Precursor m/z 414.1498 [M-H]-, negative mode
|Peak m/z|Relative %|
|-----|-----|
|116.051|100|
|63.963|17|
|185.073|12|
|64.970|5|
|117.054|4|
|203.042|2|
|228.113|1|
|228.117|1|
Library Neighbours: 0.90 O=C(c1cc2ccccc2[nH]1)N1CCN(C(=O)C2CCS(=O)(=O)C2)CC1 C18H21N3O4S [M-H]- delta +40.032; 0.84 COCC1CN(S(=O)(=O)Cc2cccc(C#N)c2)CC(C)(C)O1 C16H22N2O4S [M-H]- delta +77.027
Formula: C21H25N3O4S
Smiles: O=C(c1cc2ccccc2[nH]1)N1CCN(C(=O)C2CC23CCS(=O)(=O)CC3)CC1
Instrument: Bruker timsTOF Pro 2
Collision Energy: 60 eV
Ccs: 198.5
